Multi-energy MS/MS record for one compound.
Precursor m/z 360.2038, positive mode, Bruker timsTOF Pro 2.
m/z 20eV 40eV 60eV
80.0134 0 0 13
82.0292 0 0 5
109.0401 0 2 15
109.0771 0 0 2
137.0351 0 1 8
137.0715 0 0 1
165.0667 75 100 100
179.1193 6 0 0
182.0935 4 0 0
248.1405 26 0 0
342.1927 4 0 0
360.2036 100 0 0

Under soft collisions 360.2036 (C18H26N5O3+) leads; under hard collisions 165.0667 (C8H9N2O2+) leads.
Adduct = [M+H]+
Fragments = 248.1405 C13H18N3O2+; 165.0667 C8H9N2O2+; 109.0401 C5H5N2O+; 80.0134 C4H2NO+
Formula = C18H25N5O3
Smiles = CCn1cc(OC2CCCC2NC(=O)c2nn3c(c2C)OCCC3)cn1
